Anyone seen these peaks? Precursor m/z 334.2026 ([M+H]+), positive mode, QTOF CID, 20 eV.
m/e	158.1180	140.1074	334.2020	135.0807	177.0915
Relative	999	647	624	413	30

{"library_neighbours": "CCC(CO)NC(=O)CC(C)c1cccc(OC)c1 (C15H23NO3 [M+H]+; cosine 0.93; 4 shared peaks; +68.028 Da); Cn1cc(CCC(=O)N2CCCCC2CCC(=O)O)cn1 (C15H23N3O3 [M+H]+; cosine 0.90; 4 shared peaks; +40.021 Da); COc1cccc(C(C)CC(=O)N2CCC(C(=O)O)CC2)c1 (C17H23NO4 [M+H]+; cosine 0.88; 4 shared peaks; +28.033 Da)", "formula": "C19H27NO4", "fragments": "177.0915 C11H13O2+, 158.1180 C8H16NO2+, 140.1074 C8H14NO+, 135.0807 C9H11O+", "smiles": "COc1ccccc1C(C)CC(=O)N1CCCCC1CCC(=O)O"}
